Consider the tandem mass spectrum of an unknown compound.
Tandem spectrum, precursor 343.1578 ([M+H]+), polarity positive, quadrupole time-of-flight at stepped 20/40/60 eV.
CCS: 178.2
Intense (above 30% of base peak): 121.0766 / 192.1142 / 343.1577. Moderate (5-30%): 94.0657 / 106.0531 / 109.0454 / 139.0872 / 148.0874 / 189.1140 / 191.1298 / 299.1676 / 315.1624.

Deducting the [M+H]+ adduct from the precursor gives 343.1578 - 1.0073 = 342.1505 Da.
Candidate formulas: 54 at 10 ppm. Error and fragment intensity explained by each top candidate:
C15H20F2N4O3 +0.5 ppm, 91%
C9H21F2N8O2P +3.5 ppm, 94%
C18H19FN4O2 +3.9 ppm, 100%
C21H18N4O +7.2 ppm, 91%
Top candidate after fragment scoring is C18H19FN4O2 at +3.9 ppm with RDBE 11.
Fragment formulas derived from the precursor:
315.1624 C17H20FN4O+, loss of carbon monoxide (CO)
299.1676 C17H20FN4+, loss of CO2
189.1140 C10H13N4+, loss of C8H7FO2
148.0874 C8H10N3+, loss of C10H10FNO2
109.0454 C7H6F+, loss of C11H14N4O2; fluorobenzyl
These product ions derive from C1CNC(=O)C(c2ccccc2F)N1C(=O)c1cc(N(C)C)ccn1, molecular formula C18H19FN4O2.
